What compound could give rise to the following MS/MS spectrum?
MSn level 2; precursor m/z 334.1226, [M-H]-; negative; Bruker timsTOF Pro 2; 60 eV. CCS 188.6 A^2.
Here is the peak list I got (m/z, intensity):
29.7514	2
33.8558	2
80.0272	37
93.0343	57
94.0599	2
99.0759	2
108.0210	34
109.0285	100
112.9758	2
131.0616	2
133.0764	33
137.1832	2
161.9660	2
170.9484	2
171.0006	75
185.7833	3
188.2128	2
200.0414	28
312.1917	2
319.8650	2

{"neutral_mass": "335.1304", "precursor_ion": "C16H20N3O3S-", "fragments": "133.0764 C8H9N2-, 93.0343 C6H5O-", "formula": "C16H21N3O3S", "smiles": "CCOc1cccc(S(=O)(=O)NCC2CCn3ccnc3C2)c1"}
